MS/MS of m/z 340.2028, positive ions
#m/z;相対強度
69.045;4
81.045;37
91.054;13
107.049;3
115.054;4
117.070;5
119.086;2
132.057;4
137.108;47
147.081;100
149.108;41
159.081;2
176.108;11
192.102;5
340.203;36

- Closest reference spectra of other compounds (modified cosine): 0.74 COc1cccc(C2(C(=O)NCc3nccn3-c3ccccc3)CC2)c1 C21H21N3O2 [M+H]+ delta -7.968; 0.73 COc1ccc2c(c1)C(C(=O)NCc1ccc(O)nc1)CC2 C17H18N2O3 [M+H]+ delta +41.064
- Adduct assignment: [M+H]+
- Theoretical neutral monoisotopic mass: 339.1947
- Which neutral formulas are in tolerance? C20H25N3O2 (+2.5 ppm), C17H29ClF3N (+4.3 ppm), C12H30ClN7S (-4.9 ppm), C10H29N9S2 (-9.5 ppm); 29 CHNOPSFCl formulas within 10 ppm
- Suggest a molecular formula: C20H25N3O2
- Suggested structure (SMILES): C1CCC1Cn1cc(CNC(=O)C2CCc3cccc(OC)c32)cn1
- Name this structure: N-{[1-(cyclobutylmethyl)-1H-pyrazol-4-yl]methyl}-7-methoxy-2,3-dihydro-1H-indene-1-carboxamide
- MS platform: Bruker timsTOF Pro 2
- Which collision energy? stepped 20/40/60 eV
- Collision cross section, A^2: 183.0
